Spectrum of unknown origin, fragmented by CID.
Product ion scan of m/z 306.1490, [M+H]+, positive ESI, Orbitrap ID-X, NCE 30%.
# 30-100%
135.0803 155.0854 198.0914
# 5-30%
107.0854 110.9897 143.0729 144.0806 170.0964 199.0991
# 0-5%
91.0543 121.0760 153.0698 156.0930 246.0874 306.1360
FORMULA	C20H19NO2
SMILES	c1cc(OC(C)C(=O)Nc2cccc3ccccc23)ccc1C
